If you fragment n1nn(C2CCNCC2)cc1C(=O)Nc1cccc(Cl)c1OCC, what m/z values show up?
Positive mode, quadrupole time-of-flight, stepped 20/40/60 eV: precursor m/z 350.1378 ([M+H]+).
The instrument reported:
- DOMINANT [over 30%]: 84.0813 [C5H10N+]
- INTERMEDIATE [5 to 30%]: 82.0656 [C5H8N+],151.0873,239.0582,350.1391 [C16H21ClN5O2+]
- MINOR [up to 5%]: 80.0496,94.0656,113.1076,293.0917
Ion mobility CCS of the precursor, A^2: 196.5
